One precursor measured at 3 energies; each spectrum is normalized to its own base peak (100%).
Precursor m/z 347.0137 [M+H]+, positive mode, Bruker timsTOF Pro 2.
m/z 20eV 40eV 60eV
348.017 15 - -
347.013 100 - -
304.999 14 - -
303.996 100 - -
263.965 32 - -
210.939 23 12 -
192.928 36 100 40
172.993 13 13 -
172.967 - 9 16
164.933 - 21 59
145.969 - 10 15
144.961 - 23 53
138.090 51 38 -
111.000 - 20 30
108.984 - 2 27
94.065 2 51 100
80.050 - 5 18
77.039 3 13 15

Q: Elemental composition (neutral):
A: C12H12Cl2N4O2S
Q: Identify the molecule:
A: 1-cyclopropyl-5-[1-(3,4-dichlorobenzenesulfonyl)ethyl]-1H-1,2,3,4-tetrazole
Q: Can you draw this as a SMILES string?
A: CC(c1nnnn1C1CC1)S(=O)(=O)c1ccc(Cl)c(Cl)c1
